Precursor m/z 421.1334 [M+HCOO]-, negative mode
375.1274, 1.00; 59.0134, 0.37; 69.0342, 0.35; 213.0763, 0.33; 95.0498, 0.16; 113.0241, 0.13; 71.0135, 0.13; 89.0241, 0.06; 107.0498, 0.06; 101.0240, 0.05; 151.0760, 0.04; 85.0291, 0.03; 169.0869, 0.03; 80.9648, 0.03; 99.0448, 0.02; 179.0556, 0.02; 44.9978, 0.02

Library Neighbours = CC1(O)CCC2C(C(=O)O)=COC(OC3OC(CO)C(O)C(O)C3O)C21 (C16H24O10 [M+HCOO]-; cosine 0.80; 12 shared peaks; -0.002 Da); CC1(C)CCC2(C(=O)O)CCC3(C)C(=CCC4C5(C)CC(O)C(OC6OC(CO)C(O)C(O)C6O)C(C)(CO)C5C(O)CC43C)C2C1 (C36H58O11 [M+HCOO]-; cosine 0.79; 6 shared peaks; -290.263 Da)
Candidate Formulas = C9H20F3N8O3P (+1.0 ppm), C14H17FN10S (+2.5 ppm), C12H28N2O7S2 (+3.7 ppm), C16H24O10 (-4.7 ppm); 59 CHNOPSFCl formulas within 5 ppm
Formula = C16H24O10
Precursor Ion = C17H25O12-
Diagnostic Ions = 113.0241 = hexuronic-acid or hexose ring fragment, 59.0134 = acetate or sugar cross-ring ion
Class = Prenol lipids / Terpene glycosides
Np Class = Terpenoids / Monoterpenoids / Iridoids monoterpenoids
Smiles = C1(O)C(O)C(CO)OC(OC2OC=C(C(=O)O)C3CC(O)C(C)C23)C1O
Name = Loganic acid
Reported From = Strychnos lucida, Strychnos nux-vomica and others
Instrument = Orbitrap ID-X
Collision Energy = merged NCE 15/20/60
